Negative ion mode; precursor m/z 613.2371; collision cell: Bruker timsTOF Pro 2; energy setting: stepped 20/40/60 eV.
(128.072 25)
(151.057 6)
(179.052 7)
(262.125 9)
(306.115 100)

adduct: [2M-H]-
formula: C16H18FNO4
precursor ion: C32H35F2N2O8-
fragments: 306.115 C16H17FNO4-, 262.125 C15H17FNO2-, 179.052 C10H8FO2-, 151.057 C9H8FO-, 128.072 C6H10NO2-
smiles: O=C(NC(CC1CC1)C(=O)O)C1COc2cc(F)ccc2C1
